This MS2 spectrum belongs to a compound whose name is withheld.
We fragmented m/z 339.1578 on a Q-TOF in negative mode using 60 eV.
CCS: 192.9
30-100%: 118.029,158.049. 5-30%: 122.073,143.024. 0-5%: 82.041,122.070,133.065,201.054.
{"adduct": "[M-H]-", "formula": "C17H20N6O2", "smiles": "CCC(NC(=O)c1cc(-c2ccc(OC)cc2)n[nH]1)c1nc(C)n[nH]1"}
